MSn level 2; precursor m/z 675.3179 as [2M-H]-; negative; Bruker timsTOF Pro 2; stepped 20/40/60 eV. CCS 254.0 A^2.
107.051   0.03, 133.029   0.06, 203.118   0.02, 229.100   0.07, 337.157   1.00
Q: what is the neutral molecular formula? C20H22N2O3
Molecular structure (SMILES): O=C(Cc1ccccc1O)NCc1cccc(NC(=O)C2CCC2)c1
